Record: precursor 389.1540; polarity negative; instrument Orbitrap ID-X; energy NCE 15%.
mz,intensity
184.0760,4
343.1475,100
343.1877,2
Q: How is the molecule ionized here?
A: [M+HCOO]-
Q: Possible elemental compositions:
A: C19H24N2O2S (-0.2 ppm), C17H18F2N6 (-0.9 ppm), C11H28N4O4S2 (+1.7 ppm), C12H21FN8OS (+4.3 ppm); 32 CHNOPSFCl formulas within 5 ppm
Q: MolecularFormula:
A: C19H24N2O2S
Q: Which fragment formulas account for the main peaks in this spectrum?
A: 343.1475 C19H23N2O2S-, 184.0760 C12H10NO-
Q: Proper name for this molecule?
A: 1-(4-phenoxyphenyl)-3-[3-(propan-2-yloxy)propyl]thiourea
Q: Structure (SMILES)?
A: CC(C)OCCCNC(=S)Nc1ccc(Oc2ccccc2)cc1
